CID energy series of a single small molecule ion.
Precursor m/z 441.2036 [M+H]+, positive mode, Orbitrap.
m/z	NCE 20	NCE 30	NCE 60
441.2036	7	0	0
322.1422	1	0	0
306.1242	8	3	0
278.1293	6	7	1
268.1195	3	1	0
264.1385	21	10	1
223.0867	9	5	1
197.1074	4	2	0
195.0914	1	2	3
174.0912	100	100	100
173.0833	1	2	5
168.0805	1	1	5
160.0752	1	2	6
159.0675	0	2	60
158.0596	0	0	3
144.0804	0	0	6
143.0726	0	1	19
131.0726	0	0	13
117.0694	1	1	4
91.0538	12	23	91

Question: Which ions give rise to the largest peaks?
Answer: 174.0912 C11H12NO+; 143.0726 C10H9N+; 131.0726 C9H9N+; 91.0538 C7H7+
Question: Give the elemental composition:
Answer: C25H24N6O2
Question: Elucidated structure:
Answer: COc1ccc2[nH]cc(CCNC(=O)c3nnn(Cc4ccccc4)c3-n3cccc3)c2c1
